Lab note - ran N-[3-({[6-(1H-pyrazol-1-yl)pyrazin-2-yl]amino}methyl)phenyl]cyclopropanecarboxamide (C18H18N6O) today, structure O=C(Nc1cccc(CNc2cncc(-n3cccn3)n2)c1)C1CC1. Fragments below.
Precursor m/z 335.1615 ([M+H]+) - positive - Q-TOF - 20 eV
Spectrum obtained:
+++ [30-100%] | 174.0918 [C11H12NO+], 267.1357 [C14H15N6+], 335.1622 [C18H19N6O+]
++ [5-30%] | 106.0658 [C7H8N+], 317.1522 [C18H17N6+]
+ [0-5%] | 146.0968 [C10H12N+]
CCS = 176.1
